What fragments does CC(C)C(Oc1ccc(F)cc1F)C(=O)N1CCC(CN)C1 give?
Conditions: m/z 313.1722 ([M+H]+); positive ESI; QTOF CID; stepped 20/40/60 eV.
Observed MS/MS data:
69.034 | 8 / 82.065 | 12 / 83.073 | 12 / 84.081 | 22 / 101.020 | 15 / 101.108 | 43 / 127.087 | 40 / 129.015 | 22 / 155.155 | 7 / 169.134 | 93 / 183.149 | 10 / 184.157 | 41 / 185.078 | 17 / 313.173 | 100
Ion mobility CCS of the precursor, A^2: 169.7
